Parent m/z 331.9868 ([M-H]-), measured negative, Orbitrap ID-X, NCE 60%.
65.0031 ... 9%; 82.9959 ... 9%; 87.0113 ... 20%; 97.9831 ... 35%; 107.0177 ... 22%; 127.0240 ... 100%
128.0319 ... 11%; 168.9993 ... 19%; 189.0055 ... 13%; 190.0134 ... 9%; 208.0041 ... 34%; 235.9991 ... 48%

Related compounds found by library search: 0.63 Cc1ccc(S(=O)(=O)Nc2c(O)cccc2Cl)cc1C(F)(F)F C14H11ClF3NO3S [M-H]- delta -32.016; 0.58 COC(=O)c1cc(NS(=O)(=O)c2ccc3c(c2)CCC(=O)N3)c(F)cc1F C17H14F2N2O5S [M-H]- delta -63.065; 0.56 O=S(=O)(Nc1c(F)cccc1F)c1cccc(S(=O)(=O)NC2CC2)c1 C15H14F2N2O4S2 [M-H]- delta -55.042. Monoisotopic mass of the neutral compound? 332.9941. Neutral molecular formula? C12H9F2NO4S2. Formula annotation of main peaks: 128.0319 C6H4F2N-; 97.9831 C4H2OS-; 87.0113 C6HN-; 82.9959 C4H3S-. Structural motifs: ester, methoxy, aniline nitrogen, sulfonamide, benzene ring, thiophene, aryl fluoride. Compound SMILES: COC(=O)c1sccc1S(=O)(=O)Nc1cc(F)ccc1F. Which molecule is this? methyl 3-[(2,5-difluorophenyl)sulfamoyl]thiophene-2-carboxylate.
